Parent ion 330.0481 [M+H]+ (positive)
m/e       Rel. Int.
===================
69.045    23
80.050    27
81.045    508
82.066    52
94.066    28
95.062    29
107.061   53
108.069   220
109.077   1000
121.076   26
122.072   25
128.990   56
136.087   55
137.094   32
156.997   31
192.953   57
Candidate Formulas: C14H11N5OS2 (+1.0 ppm), C13H13ClFN3O2S (+2.2 ppm), C13H7N5O6 (+3.6 ppm), C10H17ClNO7P (-7.0 ppm); 88 CHNOPSFCl formulas within 10 ppm
Formula: C13H13ClFN3O2S
Rdbe: 8
Smiles: CC1CN(S(=O)(=O)c2cc(F)ccc2Cl)Cc2c[nH]nc21
Instrument: Bruker timsTOF Pro 2
Collision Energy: 40 eV
Ccs: 176.3
